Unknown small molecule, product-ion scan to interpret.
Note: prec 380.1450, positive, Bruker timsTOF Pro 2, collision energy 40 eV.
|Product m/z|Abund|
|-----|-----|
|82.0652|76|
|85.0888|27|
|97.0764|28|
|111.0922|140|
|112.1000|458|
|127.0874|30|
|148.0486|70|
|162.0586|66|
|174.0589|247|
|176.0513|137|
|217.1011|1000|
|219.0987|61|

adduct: [M+H]+
formula: C18H22FN3O3S
smiles: O=S(=O)(C1CC1)N1CCCN(Cc2cc(-c3ccc(F)cc3)no2)CC1
name: 1-(cyclopropanesulfonyl)-4-{[3-(4-fluorophenyl)-1,2-oxazol-5-yl]methyl}-1,4-diazepane
